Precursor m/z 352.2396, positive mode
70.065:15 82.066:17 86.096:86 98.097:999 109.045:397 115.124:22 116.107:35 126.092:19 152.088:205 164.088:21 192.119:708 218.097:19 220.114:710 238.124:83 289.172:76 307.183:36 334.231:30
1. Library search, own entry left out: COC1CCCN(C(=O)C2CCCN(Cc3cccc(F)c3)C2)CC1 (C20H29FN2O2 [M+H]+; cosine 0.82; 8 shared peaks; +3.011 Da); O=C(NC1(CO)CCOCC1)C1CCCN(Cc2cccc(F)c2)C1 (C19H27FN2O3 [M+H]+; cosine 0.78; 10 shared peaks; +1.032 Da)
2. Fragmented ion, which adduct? [M+H]+
3. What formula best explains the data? C19H30FN3O2
4. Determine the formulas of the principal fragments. 307.183 C17H24FN2O2+, 289.172 C17H22FN2O+, 220.114 C13H15FNO+, 192.119 C12H15FN+, 152.088 C9H11FN+, 109.045 C7H6F+, 98.097 C6H12N+, 86.096 C5H12N+
5. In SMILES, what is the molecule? CN(C)CC(C)(O)CNC(=O)C1CCCN(Cc2cccc(F)c2)C1
6. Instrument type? Bruker timsTOF Pro 2
7. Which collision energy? 40 eV
8. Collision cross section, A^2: 179.7
